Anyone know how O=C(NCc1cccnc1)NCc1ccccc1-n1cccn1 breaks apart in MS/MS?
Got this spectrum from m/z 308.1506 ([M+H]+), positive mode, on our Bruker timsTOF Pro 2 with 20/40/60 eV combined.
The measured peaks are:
major, 30-100%: m/z 130.0659; 157.0767
moderate, 5-30%: m/z 92.0500; 103.0549; 109.0766; 117.0578; 174.1034; 200.0826
minor, 0-5%: m/z 77.0390; 80.0500; 128.0560; 156.0691
CCS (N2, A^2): 169.6
